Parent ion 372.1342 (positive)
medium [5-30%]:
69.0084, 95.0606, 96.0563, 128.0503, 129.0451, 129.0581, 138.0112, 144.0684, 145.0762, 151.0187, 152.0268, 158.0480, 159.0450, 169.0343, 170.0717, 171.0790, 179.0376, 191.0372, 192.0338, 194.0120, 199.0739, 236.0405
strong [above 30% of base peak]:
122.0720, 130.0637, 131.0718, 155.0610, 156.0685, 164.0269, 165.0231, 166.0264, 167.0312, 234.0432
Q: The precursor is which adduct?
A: [M+H]+
Q: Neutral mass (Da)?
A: 371.1261
Q: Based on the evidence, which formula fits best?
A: C17H18ClN7O
Q: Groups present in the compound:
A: urea; benzene ring; pyrazole; aryl chloride
Q: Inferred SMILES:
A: Cc1cc(NC(=O)NCCNc2cnccn2)nn1-c1ccccc1Cl
Q: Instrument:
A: Bruker timsTOF Pro 2
Q: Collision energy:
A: 60 eV
Q: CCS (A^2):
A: 191.3
